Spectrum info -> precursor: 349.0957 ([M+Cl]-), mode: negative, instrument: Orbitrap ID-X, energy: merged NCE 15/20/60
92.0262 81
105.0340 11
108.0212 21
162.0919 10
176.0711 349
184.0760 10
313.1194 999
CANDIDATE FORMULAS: C17H18N2O4 (-1.1 ppm), C13H22F3O3P (+1.4 ppm), C18H19FN2S (+3.2 ppm), C10H15FN8O3 (+3.8 ppm); 24 CHNOPSFCl formulas within 5 ppm
FORMULA: C17H18N2O4
NEUTRAL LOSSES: ClH (hydrogen chloride) to 313.1194
RDBE: 10
GROUPS: carboxylic acid, amide, benzene ring, pyridine
SMILES: c1(C(=O)NC(C)(C)C(=O)O)cccc(OCc2cccnc2)c1
